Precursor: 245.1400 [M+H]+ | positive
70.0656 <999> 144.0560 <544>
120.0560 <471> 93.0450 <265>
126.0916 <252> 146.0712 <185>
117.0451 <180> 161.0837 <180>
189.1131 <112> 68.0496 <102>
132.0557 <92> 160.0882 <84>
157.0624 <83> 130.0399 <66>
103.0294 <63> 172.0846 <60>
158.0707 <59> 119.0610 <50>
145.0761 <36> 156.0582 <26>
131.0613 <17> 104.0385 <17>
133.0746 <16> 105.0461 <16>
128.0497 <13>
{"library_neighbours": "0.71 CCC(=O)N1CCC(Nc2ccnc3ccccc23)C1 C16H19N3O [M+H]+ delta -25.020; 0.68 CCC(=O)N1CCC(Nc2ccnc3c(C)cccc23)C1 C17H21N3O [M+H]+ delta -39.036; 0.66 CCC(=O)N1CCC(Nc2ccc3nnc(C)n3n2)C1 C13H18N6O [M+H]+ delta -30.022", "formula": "C13H16N4O", "precursor_ion": "C13H17N4O+", "fragments": "144.0560 C8H6N3+, 120.0560 C6H6N3+, 70.0656 C4H8N+", "rdbe": "8", "smiles": "CCC(=O)N1CCC(Nc2ccc(C#N)nc2)C1", "instrument": "Bruker timsTOF Pro 2", "collision_energy": "40 eV", "ccs": "162.2"}
